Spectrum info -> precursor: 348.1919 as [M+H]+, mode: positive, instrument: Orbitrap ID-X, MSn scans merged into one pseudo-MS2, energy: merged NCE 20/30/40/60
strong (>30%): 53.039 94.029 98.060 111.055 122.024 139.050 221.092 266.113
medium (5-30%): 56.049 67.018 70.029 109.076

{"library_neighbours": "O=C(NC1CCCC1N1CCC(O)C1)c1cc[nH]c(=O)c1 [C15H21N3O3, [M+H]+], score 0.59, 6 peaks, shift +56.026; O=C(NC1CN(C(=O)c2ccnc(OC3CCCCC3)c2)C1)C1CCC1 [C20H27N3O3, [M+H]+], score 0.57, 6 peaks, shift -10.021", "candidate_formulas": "C18H25N3O4 (+0.3 ppm), C13H26ClN7O2 (+2.8 ppm), C12H26N7O3P (+3.3 ppm), C19H26FN3S (+4.3 ppm), C11H22FN9O3 (+4.8 ppm); 20 CHNOPSFCl formulas within 5 ppm", "formula": "C18H25N3O4", "fragments": "266.113 C12H16N3O4+, 221.092 C11H13N2O3+, 139.050 C6H7N2O2+, 122.024 C6H4NO2+, 94.029 C5H4NO+", "smiles": "NC(=O)C1(O)CCN(C(=O)c2ccnc(OC3CCCCC3)c2)CC1"}
